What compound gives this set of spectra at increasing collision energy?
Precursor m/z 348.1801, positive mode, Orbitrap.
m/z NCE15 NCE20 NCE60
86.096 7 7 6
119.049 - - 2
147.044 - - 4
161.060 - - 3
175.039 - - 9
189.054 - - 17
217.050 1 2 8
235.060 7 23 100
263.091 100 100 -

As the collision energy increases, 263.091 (C14H15O5+) gives way to 235.060 (C12H11O5+) as the dominant ion.
Question: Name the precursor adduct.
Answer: [M+H]+
Question: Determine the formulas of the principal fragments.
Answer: 263.091 C14H15O5+, 235.060 C12H11O5+, 189.054 C11H9O3+
Question: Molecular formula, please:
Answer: C19H25NO5
Question: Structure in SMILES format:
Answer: CCOC(=O)c1c(C)oc2c(CN3CCCCC3)cc(OC)c(O)c12
